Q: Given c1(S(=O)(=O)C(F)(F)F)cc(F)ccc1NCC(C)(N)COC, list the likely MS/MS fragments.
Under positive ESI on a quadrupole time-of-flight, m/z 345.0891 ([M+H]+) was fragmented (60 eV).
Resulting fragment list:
95.029=3 C6H4F+; 96.037=10 C6H5F+; 122.040=100 C7H5FN+; 148.056=6 C9H7FN+; 162.072=10 C10H9FN+
CCS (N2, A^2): 166.8
